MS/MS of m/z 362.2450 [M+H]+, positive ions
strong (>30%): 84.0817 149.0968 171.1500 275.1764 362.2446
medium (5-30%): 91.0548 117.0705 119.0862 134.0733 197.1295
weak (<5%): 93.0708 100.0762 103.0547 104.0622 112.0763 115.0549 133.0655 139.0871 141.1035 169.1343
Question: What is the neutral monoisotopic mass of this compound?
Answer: 361.2365
Question: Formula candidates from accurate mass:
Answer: C20H31N3O3 (+3.3 ppm), C18H28FN7 (-3.6 ppm), C18H33F2N3S (+3.9 ppm), C14H32N7O2P (+6.1 ppm), C15H31F4N3O2 (+6.9 ppm); 20 CHNOPSFCl formulas within 10 ppm
Question: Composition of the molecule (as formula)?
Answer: C20H31N3O3
Question: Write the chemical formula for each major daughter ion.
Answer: 275.1764 C16H23N2O2+, 171.1500 C9H19N2O+, 149.0968 C10H13O+, 119.0862 C9H11+, 84.0817 C5H10N+
Question: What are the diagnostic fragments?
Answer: 100.0762 = methylene-morpholinium; 91.0548 = benzyl/tropylium
Question: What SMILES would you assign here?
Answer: C1(CN2CCOCC2)CCCN1C(=O)NCCc1cc(C)ccc1OC
Question: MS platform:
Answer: Bruker timsTOF Pro 2
Question: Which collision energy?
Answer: 20/40/60 eV combined
